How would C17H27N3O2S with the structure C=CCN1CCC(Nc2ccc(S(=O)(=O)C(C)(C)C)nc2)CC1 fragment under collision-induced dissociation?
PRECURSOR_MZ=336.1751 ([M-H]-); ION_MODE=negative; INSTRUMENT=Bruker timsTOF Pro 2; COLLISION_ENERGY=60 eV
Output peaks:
91.031 999
108.032 34
117.046 248
118.054 53
119.025 251
120.045 47
120.048 28
121.039 30
133.040 212
134.049 291
143.061 27
145.040 43
147.057 612
160.050 26
215.143 83
